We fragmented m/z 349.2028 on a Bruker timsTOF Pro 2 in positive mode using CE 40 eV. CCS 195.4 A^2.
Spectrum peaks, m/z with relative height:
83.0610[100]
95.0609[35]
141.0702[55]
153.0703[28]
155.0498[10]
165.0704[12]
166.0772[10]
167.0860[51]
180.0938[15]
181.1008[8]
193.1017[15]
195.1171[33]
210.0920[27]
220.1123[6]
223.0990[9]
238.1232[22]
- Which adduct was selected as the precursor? [M+H]+
- Monoisotopic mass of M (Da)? 348.1950
- Which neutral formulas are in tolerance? C21H24N4O (+1.5 ppm), C18H25FN4O2 (-1.8 ppm), C11H22F2N10O (+2.6 ppm), C18H30F2O2S (+5.9 ppm), C18H34ClO2P (-8.5 ppm); 35 CHNOPSFCl formulas within 10 ppm
- Formula: C21H24N4O
- Structure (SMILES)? Cc1n[nH]cc1CNC(=O)N1CCC(c2cccc3ccccc23)CC1
- Name: N-[(3-methyl-1H-pyrazol-4-yl)methyl]-4-(naphthalen-1-yl)piperidine-1-carboxamide
